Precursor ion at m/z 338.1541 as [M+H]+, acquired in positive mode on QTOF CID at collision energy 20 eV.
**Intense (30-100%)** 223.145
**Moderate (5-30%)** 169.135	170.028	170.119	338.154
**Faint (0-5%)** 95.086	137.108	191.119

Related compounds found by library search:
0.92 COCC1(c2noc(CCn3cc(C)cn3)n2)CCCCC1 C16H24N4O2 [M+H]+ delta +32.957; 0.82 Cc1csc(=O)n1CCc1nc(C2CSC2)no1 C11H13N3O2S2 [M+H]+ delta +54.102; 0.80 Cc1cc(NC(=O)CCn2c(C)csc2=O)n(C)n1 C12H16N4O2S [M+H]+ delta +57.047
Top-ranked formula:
C16H23N3O3S
Major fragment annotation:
223.145 C12H19N2O2+; 191.119 C11H15N2O+; 169.135 C9H17N2O+; 95.086 C7H11+
Identify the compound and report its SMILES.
COCC1(c2noc(CCn3c(C)csc3=O)n2)CCCCC1
Exam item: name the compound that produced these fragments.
3-(2-{3-[1-(methoxymethyl)cyclohexyl]-1,2,4-oxadiazol-5-yl}ethyl)-4-methyl-2,3-dihydro-1,3-thiazol-2-one
